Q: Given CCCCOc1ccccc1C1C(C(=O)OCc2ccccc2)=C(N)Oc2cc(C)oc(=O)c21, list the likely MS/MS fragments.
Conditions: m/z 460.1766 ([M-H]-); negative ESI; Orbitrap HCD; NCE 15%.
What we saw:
65.9979:5 125.0233:34 174.0546:100
